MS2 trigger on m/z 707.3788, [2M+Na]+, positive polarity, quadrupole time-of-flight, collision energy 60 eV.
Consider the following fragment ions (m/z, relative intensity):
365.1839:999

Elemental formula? C20H26N2O3.
